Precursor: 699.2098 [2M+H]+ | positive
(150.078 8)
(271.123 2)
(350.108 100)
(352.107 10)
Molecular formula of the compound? C15H16FN5O2S
Peak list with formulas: 350.108 C15H17FN5O2S+
Which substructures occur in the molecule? sulfone, benzene ring, aryl fluoride
Deduced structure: Cc1nnc2ccc(NC(C)c3ccc(S(C)(=O)=O)c(F)c3)nn12
Instrument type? Bruker timsTOF Pro 2
Energy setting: 60 eV
CCS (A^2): 232.5
